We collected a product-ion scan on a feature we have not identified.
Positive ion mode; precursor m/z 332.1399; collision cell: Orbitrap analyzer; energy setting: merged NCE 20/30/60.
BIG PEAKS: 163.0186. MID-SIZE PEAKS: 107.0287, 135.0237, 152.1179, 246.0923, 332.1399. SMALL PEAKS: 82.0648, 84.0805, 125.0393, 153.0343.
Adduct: [M+H]+
Neutral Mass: 331.1332
Precursor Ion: C17H19FN3O3+
Fragments: 246.0923 C14H13FNO2+, 163.0186 C9H4FO2+, 152.1179 C8H14N3+, 135.0237 C8H4FO+, 107.0287 C7H4F+
Formula: C17H18FN3O3
Rdbe: 10
Groups: amide, urea, benzene ring, piperidine, furan, aryl fluoride
Smiles: O=C(c1cc(F)cc2ccoc12)N1CCC(N2CCNC2=O)CC1
